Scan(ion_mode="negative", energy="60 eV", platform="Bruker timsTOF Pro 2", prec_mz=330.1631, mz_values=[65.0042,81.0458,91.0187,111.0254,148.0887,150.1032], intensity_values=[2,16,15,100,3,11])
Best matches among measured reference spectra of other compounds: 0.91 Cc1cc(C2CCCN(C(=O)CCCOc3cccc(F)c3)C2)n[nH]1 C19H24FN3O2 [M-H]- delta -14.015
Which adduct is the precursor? [M-H]-
Suggest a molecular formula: C18H22FN3O2
SMILES: O=C(CCCOc1cccc(F)c1)N1CCCC(c2ccn[nH]2)C1
